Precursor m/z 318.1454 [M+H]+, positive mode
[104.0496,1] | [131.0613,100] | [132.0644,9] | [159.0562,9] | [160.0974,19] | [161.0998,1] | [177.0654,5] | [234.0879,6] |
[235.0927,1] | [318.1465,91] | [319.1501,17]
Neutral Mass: 317.1376
Formula: C16H19N3O4
Smiles: O=C(O)CN(C(=O)Cc1cnn2ccccc12)C1CCOCC1
Instrument: Bruker timsTOF Pro 2
Collision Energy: 20 eV
Ccs: 176.6
